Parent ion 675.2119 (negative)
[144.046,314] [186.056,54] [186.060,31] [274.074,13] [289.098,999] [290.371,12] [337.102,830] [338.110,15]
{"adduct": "[2M-H]-", "formula": "C19H18N2O2S", "fragments": "337.102 C19H17N2O2S-, 289.098 C18H13N2O2-, 144.046 C9H6NO-", "smiles": "CSCC(NC(=O)c1cc2ccccc2c(=O)[nH]1)c1ccccc1", "instrument": "Bruker timsTOF Pro 2", "collision_energy": "20/40/60 eV combined", "ccs": "250.9"}
